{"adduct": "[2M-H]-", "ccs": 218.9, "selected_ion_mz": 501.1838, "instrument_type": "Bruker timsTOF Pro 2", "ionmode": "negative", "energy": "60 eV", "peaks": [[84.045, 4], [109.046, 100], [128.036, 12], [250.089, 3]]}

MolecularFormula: C13H14FNO3
Elemental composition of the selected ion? C26H27F2N2O6-
Major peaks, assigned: 128.036 C5H6NO3-; 109.046 C7H6F-; 84.045 C4H6NO-
Connectivity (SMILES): O=C(O)C1CC1C(=O)NCCc1cccc(F)c1
